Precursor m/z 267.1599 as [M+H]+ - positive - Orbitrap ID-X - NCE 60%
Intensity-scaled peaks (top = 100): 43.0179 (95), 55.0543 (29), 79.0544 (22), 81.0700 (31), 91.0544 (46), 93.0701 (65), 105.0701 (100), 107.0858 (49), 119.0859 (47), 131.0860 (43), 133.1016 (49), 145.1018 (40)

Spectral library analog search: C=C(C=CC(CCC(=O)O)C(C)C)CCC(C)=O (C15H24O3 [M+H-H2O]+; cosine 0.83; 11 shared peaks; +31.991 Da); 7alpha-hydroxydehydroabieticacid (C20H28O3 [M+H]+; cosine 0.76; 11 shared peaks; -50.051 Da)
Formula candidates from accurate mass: C8H22N6O2S (+0.5 ppm), C12H23FO5 (-1.2 ppm), C15H22O4 (+3.1 ppm), C13H24F2OS (+3.9 ppm), C13H27FS2 (-4.5 ppm); 6 CHNOPSFCl formulas within 5 ppm
MolecularFormula: C15H22O4
Peak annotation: 133.1016 C10H13+; 107.0858 C8H11+; 105.0701 C8H9+; 93.0701 C7H9+; 43.0179 C2H3O+
How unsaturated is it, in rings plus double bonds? 5
Class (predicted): Organoheterocyclic compounds / Dioxolopyrans
Biosynthetic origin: Terpenoids > Sesquiterpenoids
Proposed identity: Deoxyartemisinin
Connectivity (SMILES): CC1CCC2C(C)C(=O)OC3OC4(C)CCC1C32O4
Q: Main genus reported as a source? Artemisia
